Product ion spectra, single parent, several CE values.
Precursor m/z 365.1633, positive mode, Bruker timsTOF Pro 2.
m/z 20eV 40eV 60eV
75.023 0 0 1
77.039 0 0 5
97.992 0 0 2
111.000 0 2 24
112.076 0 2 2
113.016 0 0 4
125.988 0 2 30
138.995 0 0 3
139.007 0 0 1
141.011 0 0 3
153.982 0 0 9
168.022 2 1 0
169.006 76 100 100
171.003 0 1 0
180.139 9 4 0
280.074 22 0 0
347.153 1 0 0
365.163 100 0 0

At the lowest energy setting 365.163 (C19H26ClN2O3+) is the base peak; at the highest, 169.006 (C8H6ClO2+) is.
Ion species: [M+H]+
Which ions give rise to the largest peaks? 280.074 C14H15ClNO3+, 169.006 C8H6ClO2+, 125.988 C6H3ClO+, 111.000 C6H4Cl+
Molecular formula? C19H25ClN2O3
Proposed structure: c1(Cl)ccc(C(=O)NC2CCC(C(=O)N3CCCCC3)C2)c(OC)c1
